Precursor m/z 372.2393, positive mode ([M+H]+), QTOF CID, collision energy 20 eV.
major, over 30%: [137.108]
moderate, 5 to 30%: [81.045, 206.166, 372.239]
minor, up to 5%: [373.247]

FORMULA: C20H29N5O2
SMILES: c1c(OC2CCN(Cc3cnn(CC(C)C)c3)C2)ccnc1CNC(C)=O
